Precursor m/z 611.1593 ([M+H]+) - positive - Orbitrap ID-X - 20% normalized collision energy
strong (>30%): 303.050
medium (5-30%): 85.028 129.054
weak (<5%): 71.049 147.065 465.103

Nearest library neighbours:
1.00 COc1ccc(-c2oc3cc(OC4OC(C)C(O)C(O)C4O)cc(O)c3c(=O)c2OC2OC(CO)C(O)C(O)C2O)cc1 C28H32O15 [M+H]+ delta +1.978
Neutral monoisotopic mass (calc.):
610.1534
Formula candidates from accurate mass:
C25H28F6N4O3S2 (+2.2 ppm), C27H30O16 (-2.2 ppm), C30H31N2O8PS (-3.0 ppm), C21H35Cl2F3N6O3S2 (-3.4 ppm), C26H28ClN10O2PS (-3.8 ppm); 507 CHNOPSFCl formulas within 5 ppm
Which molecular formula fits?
C27H30O16
What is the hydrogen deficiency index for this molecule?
13
Class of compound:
Phenylpropanoids and polyketides > Flavonoids > Flavonoid glycosides
Annotated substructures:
phenol, alcohol, glycoside, benzene ring
Candidate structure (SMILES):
CC1OC(OCC2OC(Oc3c(-c4ccc(O)c(O)c4)oc4cc(O)cc(O)c4c3=O)C(O)C(O)C2O)C(O)C(O)C1O
